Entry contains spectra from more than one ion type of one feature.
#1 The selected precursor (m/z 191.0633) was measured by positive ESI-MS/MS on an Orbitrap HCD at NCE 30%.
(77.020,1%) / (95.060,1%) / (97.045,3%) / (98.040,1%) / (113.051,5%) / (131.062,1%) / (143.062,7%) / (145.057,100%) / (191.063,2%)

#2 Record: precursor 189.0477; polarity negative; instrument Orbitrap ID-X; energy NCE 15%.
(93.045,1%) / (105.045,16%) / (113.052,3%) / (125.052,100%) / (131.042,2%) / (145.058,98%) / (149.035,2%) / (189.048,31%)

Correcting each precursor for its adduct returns 190.0560 from 191.0633 as [M+H]+; 190.0550 from 189.0477 as [M-H]-.
Which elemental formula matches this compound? C7H8F2N2O2. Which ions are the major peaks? from the [M+H]+ precursor, 145.057 C6H7F2N2+, 143.062 C6H8FN2O+, 113.051 C5H6FN2+. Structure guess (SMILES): Cc1cc(C(F)F)n(CC(=O)O)n1.
